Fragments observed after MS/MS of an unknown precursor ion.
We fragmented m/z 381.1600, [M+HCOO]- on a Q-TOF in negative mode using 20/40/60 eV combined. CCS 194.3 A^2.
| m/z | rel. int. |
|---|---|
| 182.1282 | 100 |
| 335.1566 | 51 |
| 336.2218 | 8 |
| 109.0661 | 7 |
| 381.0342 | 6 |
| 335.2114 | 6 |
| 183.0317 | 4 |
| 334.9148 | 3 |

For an [M+HCOO]- ion, the uncharged species has mass 381.1600 - 44.9982 = 336.1618 Da.
formula_candidates=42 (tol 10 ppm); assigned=C16H24N4O2S; error=-0.6 ppm; rdbe=7
With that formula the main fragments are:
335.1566 C16H23N4O2S-, loss of formic acid from the adduct (CH2O2)
182.1282 C9H16N3O-, loss of C8H9NO3S
Interpreted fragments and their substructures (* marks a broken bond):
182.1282 *N1CCN(CC(=O)NC2CC2)CC1
So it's C(=O)(NCCc1ccsc1)N1CCN(CC(=O)NC2CC2)CC1, which fits C16H24N4O2S.
